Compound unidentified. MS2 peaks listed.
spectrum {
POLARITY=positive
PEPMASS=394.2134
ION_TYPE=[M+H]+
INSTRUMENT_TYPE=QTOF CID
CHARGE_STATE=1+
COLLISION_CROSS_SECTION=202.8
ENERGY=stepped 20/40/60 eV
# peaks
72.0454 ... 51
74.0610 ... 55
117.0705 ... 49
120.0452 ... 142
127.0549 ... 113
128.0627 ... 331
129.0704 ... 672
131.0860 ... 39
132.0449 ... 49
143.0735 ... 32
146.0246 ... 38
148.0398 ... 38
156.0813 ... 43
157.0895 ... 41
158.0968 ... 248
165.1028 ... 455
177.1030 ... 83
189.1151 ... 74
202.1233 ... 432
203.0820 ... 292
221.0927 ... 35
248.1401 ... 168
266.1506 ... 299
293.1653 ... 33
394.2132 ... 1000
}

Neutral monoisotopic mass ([M+H]+): 394.2134 - 1.0073 = 393.2061 Da
10 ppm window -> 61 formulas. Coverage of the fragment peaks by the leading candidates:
C16H27N9OS +0.5 ppm, 88%
C20H28FN3O4 -0.7 ppm, 96%
C23H27N3O3 +2.2 ppm, 97%
C18H28ClN7O +4.4 ppm, 96%
C17H28N7O2P +4.9 ppm, 97%
Rather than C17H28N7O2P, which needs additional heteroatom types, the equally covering C23H27N3O3 is selected (+2.2 ppm, RDBE 12).
Breaking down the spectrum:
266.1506 C13H20N3O3+, loss of C10H8
248.1401 C13H18N3O2+, loss of C10H10O
203.0820 C11H11N2O2+, loss of C12H17NO
202.1233 C13H16NO+, loss of C10H12N2O2
165.1028 C9H13N2O+, loss of C14H15NO2
158.0968 C11H12N+, loss of C12H16N2O3
129.0704 C10H9+, loss of C13H19N3O3
128.0627 C10H8+, loss of C13H20N3O3
120.0452 C7H6NO+, loss of C16H22N2O2
Which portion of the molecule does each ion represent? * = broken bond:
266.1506 *OCCN(*)CC(=O)Nc1cccc(C(=O)N(C)C)c1
203.0820 *CC(=O)Nc1cccc(C(=O)N(C)C)c1
202.1233 *CN1CCOC2(CCc3ccccc32)C1
165.1028 *Nc1cccc(C(=O)N(C)C)c1
Record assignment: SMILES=CN(C)C(=O)c1cccc(NC(=O)CN2CCOC3(CCc4ccccc43)C2)c1; formula=C23H27N3O3
